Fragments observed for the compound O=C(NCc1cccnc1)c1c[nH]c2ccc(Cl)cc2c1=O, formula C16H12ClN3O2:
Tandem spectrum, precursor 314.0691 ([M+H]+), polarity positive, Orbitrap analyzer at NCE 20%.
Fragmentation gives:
314.0697 100
109.0757 86
92.0492 7
206.0008 5
296.0591 3
